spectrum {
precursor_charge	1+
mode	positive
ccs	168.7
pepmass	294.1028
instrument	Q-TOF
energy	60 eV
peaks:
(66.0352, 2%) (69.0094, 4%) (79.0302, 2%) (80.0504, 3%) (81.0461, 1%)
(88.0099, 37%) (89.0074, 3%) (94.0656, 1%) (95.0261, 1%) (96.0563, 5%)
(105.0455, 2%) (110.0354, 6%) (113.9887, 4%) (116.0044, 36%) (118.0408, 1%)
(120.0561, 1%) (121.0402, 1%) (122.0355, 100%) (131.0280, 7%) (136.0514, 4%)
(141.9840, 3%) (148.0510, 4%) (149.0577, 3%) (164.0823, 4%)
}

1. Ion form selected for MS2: [M+H]+
2. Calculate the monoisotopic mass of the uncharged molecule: 293.0946
3. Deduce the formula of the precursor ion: C12H16N5O2S+
4. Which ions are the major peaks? 131.0280 C4H7N2OS+; 122.0355 C5H4N3O+; 110.0354 C4H4N3O+; 96.0563 C4H6N3+; 88.0099 C2H4N2S+
5. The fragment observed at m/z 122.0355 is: C5H4N3O+
6. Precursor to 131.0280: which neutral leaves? C8H9N3O
7. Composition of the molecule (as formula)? C12H15N5O2S
8. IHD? 8
9. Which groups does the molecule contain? methoxy; urea; pyrazole; thiazole
10. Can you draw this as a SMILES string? COc1cnc(NC(=O)Nc2cc(C3CC3C)n[nH]2)s1
